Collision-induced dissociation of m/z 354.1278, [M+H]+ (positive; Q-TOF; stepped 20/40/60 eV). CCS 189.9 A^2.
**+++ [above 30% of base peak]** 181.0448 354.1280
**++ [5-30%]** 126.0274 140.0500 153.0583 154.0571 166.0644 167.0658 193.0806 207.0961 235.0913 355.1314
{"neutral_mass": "353.1198", "formula": "C19H19N3O2S", "groups": "amide; nitrile; benzene ring; thiazole", "smiles": "C=CCN(C(=O)COc1ccc(C#N)cc1)c1nc2c(s1)CCCC2"}
